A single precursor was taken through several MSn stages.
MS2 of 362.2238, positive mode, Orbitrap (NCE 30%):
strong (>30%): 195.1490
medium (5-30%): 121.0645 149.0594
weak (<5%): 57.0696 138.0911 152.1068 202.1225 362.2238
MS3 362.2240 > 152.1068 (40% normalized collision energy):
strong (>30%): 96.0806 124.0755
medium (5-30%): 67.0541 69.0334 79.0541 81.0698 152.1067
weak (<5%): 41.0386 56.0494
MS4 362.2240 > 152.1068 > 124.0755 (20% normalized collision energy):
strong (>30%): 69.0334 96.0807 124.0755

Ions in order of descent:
C20H29FN3O2+ -(C11H15FN2O)-> C9H14NO+ -(C2H4)-> C7H10NO+
In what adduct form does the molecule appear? [M+H]+
State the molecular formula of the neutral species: C20H28FN3O2
Best-matching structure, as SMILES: CC(C(=O)N(C)Cc1cccc(F)c1)N1CCC(N2CCCC2=O)CC1
